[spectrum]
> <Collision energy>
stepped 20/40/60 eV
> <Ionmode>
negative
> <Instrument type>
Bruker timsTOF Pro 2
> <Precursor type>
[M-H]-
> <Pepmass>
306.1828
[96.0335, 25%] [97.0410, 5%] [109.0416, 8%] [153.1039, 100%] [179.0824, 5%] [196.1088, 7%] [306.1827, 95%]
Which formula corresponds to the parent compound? C16H25N3O3. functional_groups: amide, alcohol, pyrazole. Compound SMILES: CC(C)Cn1[nH]c(CC(=O)NC2CC(O)C23CCC3)cc1=O.
